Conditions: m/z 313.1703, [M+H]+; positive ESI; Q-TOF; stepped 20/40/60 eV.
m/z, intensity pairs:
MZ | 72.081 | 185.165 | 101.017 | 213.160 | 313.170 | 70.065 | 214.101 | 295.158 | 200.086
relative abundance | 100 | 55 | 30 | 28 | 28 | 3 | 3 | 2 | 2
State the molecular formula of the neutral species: C14H24N4O2S. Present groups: amide, tertiary amine, thiazole. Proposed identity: 2-[(2S)-2-(dimethylamino)propanamido]-4-methyl-N-(1,3-thiazol-2-yl)pentanamide. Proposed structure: CC(C)CC(NC(=O)C(C)N(C)C)C(=O)Nc1nccs1.
